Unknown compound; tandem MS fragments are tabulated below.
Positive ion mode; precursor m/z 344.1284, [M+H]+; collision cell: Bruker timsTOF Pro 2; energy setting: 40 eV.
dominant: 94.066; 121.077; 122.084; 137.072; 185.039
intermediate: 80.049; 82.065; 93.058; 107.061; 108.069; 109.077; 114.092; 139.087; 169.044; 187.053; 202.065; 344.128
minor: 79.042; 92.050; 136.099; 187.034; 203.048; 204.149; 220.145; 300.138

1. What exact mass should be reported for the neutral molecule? 343.1202
2. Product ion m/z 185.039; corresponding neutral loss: C7H13NO3
3. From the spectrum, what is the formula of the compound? C14H21N3O5S
4. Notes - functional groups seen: carboxylic acid, methoxy, aniline nitrogen, sulfonamide, pyridine, pyrrolidine
5. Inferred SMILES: COCC1(C(=O)O)CCCN1S(=O)(=O)c1ccc(N(C)C)nc1
6. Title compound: 1-{[6-(dimethylamino)pyridin-3-yl]sulfonyl}-2-(methoxymethyl)pyrrolidine-2-carboxylic acid
